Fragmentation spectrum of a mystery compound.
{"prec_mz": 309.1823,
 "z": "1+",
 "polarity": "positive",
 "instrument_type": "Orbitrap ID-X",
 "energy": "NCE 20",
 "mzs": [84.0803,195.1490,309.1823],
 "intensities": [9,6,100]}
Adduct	[M+H]+
Neutral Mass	308.1749
Precursor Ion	C17H21N6+
Formula	C17H20N6
Smiles	c1nc(N2CCC(C)CC2)c2nnn(Cc3ccccc3)c2n1
